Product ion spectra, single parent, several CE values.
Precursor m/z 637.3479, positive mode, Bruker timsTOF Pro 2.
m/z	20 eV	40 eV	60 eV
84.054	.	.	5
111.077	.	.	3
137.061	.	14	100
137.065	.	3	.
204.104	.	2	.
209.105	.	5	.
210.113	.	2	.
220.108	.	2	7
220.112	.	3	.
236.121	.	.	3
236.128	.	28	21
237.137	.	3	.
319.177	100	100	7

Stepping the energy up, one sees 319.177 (C16H23N4O3+) lose its lead to 137.061 (C8H9O2+).
{"adduct": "[2M+H]+", "fragments": "319.177 C16H23N4O3+; 236.128 C13H18NO3+; 137.061 C8H9O2+", "formula": "C16H22N4O3", "smiles": "CCc1oc(C(=O)N2CC(OC)CC2c2nncn2C)cc1C"}
